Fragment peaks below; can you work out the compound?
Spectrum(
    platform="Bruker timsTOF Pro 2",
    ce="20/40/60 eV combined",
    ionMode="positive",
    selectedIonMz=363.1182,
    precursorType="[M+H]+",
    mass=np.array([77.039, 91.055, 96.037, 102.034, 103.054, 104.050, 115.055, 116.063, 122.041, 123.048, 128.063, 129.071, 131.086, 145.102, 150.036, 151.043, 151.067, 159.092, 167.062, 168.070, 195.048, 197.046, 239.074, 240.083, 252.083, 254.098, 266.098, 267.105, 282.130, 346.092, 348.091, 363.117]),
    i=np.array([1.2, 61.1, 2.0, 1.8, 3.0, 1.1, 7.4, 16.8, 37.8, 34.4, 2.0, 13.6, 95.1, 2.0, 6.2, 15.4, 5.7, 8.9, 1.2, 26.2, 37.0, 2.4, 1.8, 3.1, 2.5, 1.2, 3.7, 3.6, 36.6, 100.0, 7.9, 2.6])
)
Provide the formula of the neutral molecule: C18H19FN2O3S. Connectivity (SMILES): CN(c1c(F)cccc1C(N)=O)S(=O)(=O)c1ccc2c(c1)CCCC2.
